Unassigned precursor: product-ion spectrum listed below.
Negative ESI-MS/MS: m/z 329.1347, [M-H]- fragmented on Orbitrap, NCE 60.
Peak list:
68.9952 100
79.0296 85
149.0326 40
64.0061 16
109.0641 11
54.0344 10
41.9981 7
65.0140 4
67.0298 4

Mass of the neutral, [M-H]- basis: 329.1347 + 1.0073 = 330.1420 Da
For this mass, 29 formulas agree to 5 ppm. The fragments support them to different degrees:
C13H17F3N6O +1.2 ppm, 100%
C10H18F4N6O2 -2.3 ppm, 100%
C10H19ClN10O -3.7 ppm, 64%
C11H22F3N4O2P -3.8 ppm, 100%
Tied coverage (C13H17F3N6O / C10H18F4N6O2). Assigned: C13H17F3N6O | +1.2 ppm | RDBE 7
Identify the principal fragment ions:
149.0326 C5H4F3N2-, loss of C8H12N4O
79.0296 C4H3N2-, loss of C9H13F3N4O
68.9952 CF3-, loss of C12H16N6O
41.9981 CNO-, loss of C12H16F3N5; cyanate
Fragmentation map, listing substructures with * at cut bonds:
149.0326 *c1cc(C(F)(F)F)nn1C
68.9952 *C(F)(F)F
The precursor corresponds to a C13H17F3N6O species with structure CCc1nn(C)cc1NC(=O)NCc1cc(C(F)(F)F)nn1C.
